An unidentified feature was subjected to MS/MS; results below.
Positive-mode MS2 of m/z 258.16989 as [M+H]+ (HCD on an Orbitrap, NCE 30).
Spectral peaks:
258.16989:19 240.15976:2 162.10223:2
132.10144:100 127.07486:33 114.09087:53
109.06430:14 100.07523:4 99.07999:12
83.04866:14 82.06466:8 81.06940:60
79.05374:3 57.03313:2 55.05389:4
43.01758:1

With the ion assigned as [M+H]+, the free molecule has mass 258.16989 - 1.0073 = 257.1626.
2 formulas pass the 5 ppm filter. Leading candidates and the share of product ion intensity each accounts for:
C13H23NO4 -0.4 ppm, 99%
C14H24FNS +4.9 ppm, 24%
Assigning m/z 132.10144 as C6H14NO2+ works for C13H23NO4; the same peak has no subformula in C14H24FNS.
Given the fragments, C13H23NO4 is the most plausible formula (-0.4 ppm; RDBE 3).
Key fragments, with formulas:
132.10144 C6H14NO2+, loss of C7H10O2
127.07486 C7H11O2+, loss of C6H13NO2
114.09087 C6H12NO+, loss of C7H12O3
109.06430 C7H9O+, loss of C6H15NO3
81.06940 C6H9+, loss of C7H15NO4
Q: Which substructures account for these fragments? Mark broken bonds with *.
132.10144 *N1CC(OC)CC1CO
127.07486 *C(=O)C1CCCOCC1
114.09087 *CC1CC(OC)CN1*
The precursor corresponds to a C13H23NO4 species with structure C1C(OC)CC(CO)N1C(=O)C1CCCOCC1.
